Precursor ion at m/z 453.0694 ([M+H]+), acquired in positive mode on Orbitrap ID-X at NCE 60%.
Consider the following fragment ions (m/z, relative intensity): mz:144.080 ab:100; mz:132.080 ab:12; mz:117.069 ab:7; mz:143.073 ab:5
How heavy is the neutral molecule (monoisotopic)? 452.0631. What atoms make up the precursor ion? C20H22ClN2O4S2+. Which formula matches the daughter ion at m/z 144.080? C10H10N+. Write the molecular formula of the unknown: C20H21ClN2O4S2. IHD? 11. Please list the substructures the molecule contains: secondary amine, benzene ring, indole, aryl chloride. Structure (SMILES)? O=S1(=O)CC(NCCc2c[nH]c3ccccc23)C(S(=O)(=O)c2ccc(Cl)cc2)C1.
